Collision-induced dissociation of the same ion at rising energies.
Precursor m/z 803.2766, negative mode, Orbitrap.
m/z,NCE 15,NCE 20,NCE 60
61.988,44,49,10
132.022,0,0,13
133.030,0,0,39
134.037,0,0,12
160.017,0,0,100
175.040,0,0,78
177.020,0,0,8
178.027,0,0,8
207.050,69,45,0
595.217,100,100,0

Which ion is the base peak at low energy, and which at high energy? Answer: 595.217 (C32H35O11-) and 160.017 (C9H4O3-), respectively.
1. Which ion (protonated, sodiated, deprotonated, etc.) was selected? [M+HCOO]-
2. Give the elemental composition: C38H46O16
3. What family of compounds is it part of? Carbohydrates and carbohydrate conjugates
4. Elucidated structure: COc1cc(C=CC(=O)OC2CC(OC(C)=O)C(OC(C)=O)C3C2CCC2C(=O)OC(c4ccoc4)CC23C)ccc1OC1OC(CO)C(O)C(O)C1O
